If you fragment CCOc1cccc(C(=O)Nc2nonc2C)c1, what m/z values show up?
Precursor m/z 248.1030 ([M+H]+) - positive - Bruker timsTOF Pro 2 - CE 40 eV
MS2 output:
(65.039,7) <C5H5+>,(77.039,51) <C6H5+>,(91.055,35) <C7H7+>,(93.034,32) <C6H5O+>,(103.055,6) <C8H7+>,(121.029,36) <C7H5O2+>,(121.065,100) <C8H9O+>,(149.060,76) <C9H9O2+>
Ion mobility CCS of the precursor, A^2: 155.7
